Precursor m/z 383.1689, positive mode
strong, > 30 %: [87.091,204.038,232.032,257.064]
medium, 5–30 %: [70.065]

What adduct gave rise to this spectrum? [M+Na]+. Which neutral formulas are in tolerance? C18H24N4O4 (-0.2 ppm), C10H26ClFN8O3 (-1.0 ppm), C14H28F3N2O3P (+2.0 ppm), C15H25FN4O5 (-3.4 ppm), C16H29N2O5P (-4.8 ppm); 32 CHNOPSFCl formulas within 5 ppm. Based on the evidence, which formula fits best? C18H24N4O4. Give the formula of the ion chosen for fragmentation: C18H24N4NaO4+. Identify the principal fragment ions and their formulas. 87.091 C4H11N2+; 70.065 C4H8N+. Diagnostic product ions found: 70.065 = pyrrolinium (proline/pyrrolidine immonium). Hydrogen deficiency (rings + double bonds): 9. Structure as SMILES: NC(=O)COc1cccc(CNC(=O)N2CCCC2C(=O)NC2CC2)c1. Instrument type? Orbitrap ID-X. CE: NCE 60%.
